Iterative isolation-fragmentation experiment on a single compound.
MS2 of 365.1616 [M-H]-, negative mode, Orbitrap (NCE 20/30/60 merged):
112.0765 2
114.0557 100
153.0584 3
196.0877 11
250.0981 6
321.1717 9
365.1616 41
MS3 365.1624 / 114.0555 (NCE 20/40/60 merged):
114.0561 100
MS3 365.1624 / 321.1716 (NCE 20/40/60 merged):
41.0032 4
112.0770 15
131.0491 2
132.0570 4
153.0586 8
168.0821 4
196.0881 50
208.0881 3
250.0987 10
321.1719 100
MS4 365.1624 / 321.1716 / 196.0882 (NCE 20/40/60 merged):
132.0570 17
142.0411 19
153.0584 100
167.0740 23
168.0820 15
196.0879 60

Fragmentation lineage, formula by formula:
C20H21N4O3-, minus C15H13N3O gives C5H8NO2-
C20H21N4O3-, minus CO2 gives C19H21N4O-, minus C7H11NO gives C12H10N3-
1. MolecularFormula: C20H22N4O3
2. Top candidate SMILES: Cc1nc2c3ccccc3nn2c(C)c1CCC(=O)N1CCCC1C(=O)O
